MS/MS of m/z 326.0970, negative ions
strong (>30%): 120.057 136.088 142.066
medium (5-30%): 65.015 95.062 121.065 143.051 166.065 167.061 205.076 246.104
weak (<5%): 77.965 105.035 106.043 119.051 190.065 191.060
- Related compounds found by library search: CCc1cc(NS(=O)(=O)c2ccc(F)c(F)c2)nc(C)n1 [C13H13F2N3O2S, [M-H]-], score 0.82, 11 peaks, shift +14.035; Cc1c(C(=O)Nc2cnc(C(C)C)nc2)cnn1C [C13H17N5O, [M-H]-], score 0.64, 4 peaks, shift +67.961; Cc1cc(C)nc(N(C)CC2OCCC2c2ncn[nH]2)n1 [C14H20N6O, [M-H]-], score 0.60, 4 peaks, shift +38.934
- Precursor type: [M-H]-
- If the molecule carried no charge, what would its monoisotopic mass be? 327.1041
- Best-fit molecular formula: C17H17N3O2S
- SMILES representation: CCc1cc(NS(=O)(=O)c2cccc3ccccc23)nc(C)n1
- Which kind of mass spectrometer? Bruker timsTOF Pro 2
- Energy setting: 60 eV
- Collision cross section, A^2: 176.8
